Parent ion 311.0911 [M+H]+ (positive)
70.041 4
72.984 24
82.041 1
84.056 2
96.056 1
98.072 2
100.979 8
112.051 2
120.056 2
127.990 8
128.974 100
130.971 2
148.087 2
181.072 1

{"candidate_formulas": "C13H15ClN4O3 (+1.8 ppm), C12H19ClO7 (+6.1 ppm), C16H19FOS2 (-7.5 ppm); 63 CHNOPSFCl formulas within 10 ppm", "formula": "C13H15ClN4O3", "smiles": "CCn1cnnc1C1CN(C(=O)c2ccc(Cl)o2)CCO1", "instrument": "Bruker timsTOF Pro 2", "collision_energy": "60 eV", "ccs": "166.6"}
